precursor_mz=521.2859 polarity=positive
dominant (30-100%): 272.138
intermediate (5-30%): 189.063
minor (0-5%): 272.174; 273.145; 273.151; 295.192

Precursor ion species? [2M+Na]+. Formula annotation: C13H19N3O2. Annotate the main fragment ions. 272.138 C13H19N3NaO2+; 189.063 C8H10N2NaO2+. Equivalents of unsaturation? 6. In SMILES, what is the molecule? CN(C)c1ccnc(C(=O)N2CCCC(O)C2)c1. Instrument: Bruker timsTOF Pro 2. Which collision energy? stepped 20/40/60 eV. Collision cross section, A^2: 224.4.
